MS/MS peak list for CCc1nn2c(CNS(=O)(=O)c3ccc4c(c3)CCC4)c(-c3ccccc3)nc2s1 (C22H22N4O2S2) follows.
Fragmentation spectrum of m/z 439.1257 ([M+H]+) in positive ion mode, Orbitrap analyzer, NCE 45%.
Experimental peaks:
{145.0760, 4}|{181.0319, 4} = C9H9O2S+|{187.0324, 20}|{202.0434, 8} = C10H8N3S+|{203.0511, 3}|
{230.0748, 33} = C12H12N3S+|{242.0746, 100} = C13H12N3S+|{439.1256, 6} = C22H23N4O2S2+
